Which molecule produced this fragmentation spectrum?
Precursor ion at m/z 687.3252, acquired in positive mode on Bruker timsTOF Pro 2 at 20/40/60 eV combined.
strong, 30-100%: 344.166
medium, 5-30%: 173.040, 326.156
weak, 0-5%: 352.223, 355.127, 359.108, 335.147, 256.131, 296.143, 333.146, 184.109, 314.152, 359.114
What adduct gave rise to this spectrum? [2M+H]+
Mass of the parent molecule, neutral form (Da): 343.1584
Fragment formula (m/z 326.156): C20H21FNO2+
Molecular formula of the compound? C20H22FNO3
Total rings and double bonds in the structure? 10
Which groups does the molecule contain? amide, alcohol, benzene ring, pyrrolidine, aryl fluoride
Can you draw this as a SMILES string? O=C(c1ccc(F)c2ccccc12)N1CCCC1C1COCCC1O
